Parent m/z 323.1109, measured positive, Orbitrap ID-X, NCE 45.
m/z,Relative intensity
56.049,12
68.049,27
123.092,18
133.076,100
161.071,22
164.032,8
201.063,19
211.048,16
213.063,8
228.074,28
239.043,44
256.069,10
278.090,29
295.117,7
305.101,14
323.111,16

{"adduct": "[M+H]+", "neutral_mass": "322.1041", "precursor_ion": "C15H14F3N4O+", "fragments": "161.071 C9H9N2O+; 133.076 C8H9N2+; 123.092 C7H11N2+", "formula": "C15H13F3N4O", "rdbe": "10", "groups": "aniline nitrogen; pyridine; pyrimidine; trifluoromethyl", "smiles": "c12nc(C3CC3)[nH]c(=O)c1CN(c1ccc(C(F)(F)F)cn1)C2"}
